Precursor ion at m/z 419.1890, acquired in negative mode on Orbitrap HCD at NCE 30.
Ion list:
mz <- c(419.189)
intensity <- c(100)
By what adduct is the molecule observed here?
[M+Cl]-
Top-ranked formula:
C18H32N4O3S
Which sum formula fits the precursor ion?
C18H32ClN4O3S-
